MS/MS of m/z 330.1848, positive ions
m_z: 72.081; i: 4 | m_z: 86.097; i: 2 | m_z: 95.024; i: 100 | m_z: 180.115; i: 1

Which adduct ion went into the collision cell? [M+H]+. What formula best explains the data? C15H27N3O3S. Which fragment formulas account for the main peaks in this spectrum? 95.024 C4H3N2O+, 72.081 C4H10N+. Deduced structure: CCN(C(=O)c1cnn(C(C)(C)C)c1)C(C)CS(=O)(=O)CC. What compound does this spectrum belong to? 1-tert-butyl-N-[1-(ethanesulfonyl)propan-2-yl]-N-ethyl-1H-pyrazole-4-carboxamide. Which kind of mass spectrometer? Bruker timsTOF Pro 2. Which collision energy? 60 eV. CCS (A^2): 179.4.
